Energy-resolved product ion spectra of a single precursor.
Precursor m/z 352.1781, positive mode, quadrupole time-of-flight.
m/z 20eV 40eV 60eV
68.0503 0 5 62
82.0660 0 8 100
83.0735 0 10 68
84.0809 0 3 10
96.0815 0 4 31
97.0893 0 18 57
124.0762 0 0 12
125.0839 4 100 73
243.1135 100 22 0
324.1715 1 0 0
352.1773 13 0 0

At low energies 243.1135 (C14H15N2O2+) dominates the spectrum; 82.0660 (C5H8N+) does so at high energies.
How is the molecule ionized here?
[M+H]+
What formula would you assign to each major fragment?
243.1135 C14H15N2O2+; 124.0762 C7H10NO+; 97.0893 C6H11N+; 96.0815 C6H10N+; 83.0735 C5H9N+; 82.0660 C5H8N+; 68.0503 C4H6N+
Top-ranked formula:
C19H21N5O2
Identify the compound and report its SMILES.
N#Cc1ccccc1OCC(=O)N1CCCC1Cn1cc(C2CC2)nn1
